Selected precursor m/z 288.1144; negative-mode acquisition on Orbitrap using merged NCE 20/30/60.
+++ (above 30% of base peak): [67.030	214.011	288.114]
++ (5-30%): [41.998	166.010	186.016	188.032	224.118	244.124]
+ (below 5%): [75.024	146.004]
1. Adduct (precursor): [M-H]-
2. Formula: C15H16FN3O2
3. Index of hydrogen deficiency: 9
4. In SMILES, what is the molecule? O=C(O)c1cc(F)cc(N2CCC(n3cccn3)CC2)c1
5. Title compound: 3-(4-(1H-PYRAZOL-1-YL)PIPERIDIN-1-YL)-5-FLUOROBENZOIC ACID
